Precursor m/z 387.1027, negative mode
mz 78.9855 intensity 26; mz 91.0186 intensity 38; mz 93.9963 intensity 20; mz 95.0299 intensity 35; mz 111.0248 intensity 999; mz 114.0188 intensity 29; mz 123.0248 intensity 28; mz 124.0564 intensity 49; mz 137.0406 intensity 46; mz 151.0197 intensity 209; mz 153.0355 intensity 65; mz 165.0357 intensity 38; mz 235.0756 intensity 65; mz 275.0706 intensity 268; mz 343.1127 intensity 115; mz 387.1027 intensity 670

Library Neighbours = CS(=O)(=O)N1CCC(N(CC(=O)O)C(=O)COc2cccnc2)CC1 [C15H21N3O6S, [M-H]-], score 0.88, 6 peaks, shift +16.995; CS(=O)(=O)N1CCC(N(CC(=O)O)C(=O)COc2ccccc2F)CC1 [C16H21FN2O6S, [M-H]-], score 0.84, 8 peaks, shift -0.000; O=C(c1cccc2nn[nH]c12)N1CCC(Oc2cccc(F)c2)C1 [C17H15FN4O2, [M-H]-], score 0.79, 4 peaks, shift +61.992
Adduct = [M-H]-
Neutral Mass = 388.1104
Formula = C16H21FN2O6S
Fragments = 343.1127 C15H20FN2O4S-, 275.0706 C10H15N2O5S-, 153.0355 C8H6FO2-, 151.0197 C8H4FO2-, 111.0248 C6H4FO-
Neutral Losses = CO2 (carbon dioxide) to 343.1127
Groups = carboxylic acid; amide; sulfonamide; benzene ring; piperidine; aryl fluoride
Smiles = CS(=O)(=O)N1CCC(N(CC(=O)O)C(=O)COc2ccc(F)cc2)CC1
Instrument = Bruker timsTOF Pro 2
Collision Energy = 20/40/60 eV combined
Ccs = 185.2
